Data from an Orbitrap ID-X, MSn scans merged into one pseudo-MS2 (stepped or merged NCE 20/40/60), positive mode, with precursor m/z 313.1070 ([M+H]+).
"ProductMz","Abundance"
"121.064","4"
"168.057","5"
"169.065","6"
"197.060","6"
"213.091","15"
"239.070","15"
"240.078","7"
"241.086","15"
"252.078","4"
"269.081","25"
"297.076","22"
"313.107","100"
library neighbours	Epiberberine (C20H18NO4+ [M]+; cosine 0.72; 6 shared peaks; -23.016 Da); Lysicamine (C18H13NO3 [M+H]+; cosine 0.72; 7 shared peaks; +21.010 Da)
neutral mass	312.0998
formula	C18H16O5
np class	Shikimates and Phenylpropanoids > Isoflavonoids > Isoflavones
name	4',6,7-Trimethoxyisoflavone
smiles	COc1ccc(-c2coc3cc(OC)c(OC)cc3c2=O)cc1
reported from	Myroxylon peruiferum
